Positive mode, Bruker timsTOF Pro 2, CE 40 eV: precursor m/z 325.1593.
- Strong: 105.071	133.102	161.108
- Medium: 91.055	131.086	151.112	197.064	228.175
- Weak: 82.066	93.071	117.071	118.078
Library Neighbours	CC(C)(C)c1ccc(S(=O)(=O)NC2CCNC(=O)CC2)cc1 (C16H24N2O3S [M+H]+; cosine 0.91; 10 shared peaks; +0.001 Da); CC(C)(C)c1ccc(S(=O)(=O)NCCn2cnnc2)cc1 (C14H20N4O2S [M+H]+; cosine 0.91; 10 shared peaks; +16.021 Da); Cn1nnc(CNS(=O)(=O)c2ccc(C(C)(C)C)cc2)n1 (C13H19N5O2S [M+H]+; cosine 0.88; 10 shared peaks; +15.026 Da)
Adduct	[M+H]+
Neutral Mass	324.1508
Formula	C16H24N2O3S
Smiles	C(C)(C)(C)c1ccc(S(=O)(=O)N2CC(C)C(C(N)=O)C2)cc1
